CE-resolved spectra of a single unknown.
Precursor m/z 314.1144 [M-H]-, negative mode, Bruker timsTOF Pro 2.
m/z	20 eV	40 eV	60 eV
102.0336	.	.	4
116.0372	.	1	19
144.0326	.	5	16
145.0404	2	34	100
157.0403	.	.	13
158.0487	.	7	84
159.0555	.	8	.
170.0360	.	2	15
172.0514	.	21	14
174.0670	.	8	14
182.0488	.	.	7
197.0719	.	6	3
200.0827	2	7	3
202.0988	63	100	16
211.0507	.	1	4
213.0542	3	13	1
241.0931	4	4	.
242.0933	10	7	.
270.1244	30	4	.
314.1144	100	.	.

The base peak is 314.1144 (C16H16N3O4-) when the collision energy is low and 145.0404 (C8H5N2O-) when it is high.
Key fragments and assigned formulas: 270.1244 C15H16N3O2-; 242.0933 C13H12N3O2-; 202.0988 C11H12N3O-; 174.0670 C9H8N3O-; 172.0514 C9H6N3O-; 170.0360 C9H4N3O-; 158.0487 C9H6N2O-; 157.0403 C9H5N2O-
So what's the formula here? C16H17N3O4
Structure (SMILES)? CCN(Cc1nc2ccccc2c(=O)[nH]1)C(=O)C1CC1C(=O)O
